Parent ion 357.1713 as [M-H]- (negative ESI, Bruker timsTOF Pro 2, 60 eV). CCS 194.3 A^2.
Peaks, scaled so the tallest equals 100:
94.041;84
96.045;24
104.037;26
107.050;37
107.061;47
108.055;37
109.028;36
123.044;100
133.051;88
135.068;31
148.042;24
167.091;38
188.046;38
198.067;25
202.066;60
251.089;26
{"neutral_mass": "358.1805", "fragments": "133.051 C6H5N4-, 107.061 C6H7N2-, 94.041 C4H4N3-", "formula": "C19H23FN4O2", "smiles": "COC1CN(C(=O)C2(Cc3cccc(F)c3)CCC2)CC1c1c[nH]nn1", "name": "4-[(3S,4S)-1-{1-[(3-fluorophenyl)methyl]cyclobutanecarbonyl}-4-methoxypyrrolidin-3-yl]-1H-1,2,3-triazole"}
